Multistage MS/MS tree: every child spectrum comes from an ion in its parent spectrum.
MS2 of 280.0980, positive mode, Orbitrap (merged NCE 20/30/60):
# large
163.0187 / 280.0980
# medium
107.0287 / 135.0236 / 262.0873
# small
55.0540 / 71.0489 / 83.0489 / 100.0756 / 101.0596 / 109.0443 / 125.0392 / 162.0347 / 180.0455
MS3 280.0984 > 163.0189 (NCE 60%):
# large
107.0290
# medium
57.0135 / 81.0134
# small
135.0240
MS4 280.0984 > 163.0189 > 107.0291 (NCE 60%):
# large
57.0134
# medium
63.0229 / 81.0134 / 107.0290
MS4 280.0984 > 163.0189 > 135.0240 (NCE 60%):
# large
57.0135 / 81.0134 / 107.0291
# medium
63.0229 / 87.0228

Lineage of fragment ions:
C14H15FNO4+ -(C5H11NO2)-> C9H4FO2+ -(C2O2)-> C7H4F+
C14H15FNO4+ -(C5H11NO2)-> C9H4FO2+ -(CO)-> C8H4FO+
- Which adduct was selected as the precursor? [M+H]+
- Molecular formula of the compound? C14H14FNO4
- Write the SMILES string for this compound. N(C(=O)c1cc(F)cc2ccoc12)C1(CO)CCOC1
